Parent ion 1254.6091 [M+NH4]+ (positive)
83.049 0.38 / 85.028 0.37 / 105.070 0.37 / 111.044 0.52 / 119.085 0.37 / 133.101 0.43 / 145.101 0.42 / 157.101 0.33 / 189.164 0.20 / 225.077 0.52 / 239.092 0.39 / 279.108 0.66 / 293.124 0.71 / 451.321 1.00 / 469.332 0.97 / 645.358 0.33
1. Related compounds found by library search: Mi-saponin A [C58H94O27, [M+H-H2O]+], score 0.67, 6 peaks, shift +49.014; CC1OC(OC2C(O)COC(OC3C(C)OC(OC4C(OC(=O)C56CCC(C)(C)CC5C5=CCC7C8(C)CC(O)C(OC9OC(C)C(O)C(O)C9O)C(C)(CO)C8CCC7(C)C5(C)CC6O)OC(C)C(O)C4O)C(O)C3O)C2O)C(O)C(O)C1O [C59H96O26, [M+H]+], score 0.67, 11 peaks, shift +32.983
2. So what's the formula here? C58H92O28
3. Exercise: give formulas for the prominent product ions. 293.124 C12H21O8+; 279.108 C11H19O8+; 111.044 C6H7O2+; 85.028 C4H5O2+; 83.049 C5H7O+
4. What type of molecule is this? Terpene glycosides
5. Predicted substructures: carboxylic acid; ester; alcohol; glycoside
6. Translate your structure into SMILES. CC1OC(OC2C(O)COC(OC3C(C)OC(OC4C(OC(=O)C56CCC(C)(C)CC5C5=CCC7C8(C)CC(O)C(OC9OC(C(=O)O)C(O)C(O)C9O)C(C)(CO)C8C(O)CC7(C)C5(C)CC6)OCC(O)C4O)C(O)C3O)C2O)C(O)C(O)C1O
7. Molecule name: Butyroside C
8. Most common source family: Sapotaceae
9. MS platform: Orbitrap ID-X, MSn scans merged into one pseudo-MS2
10. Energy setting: merged NCE 15/20/40/60
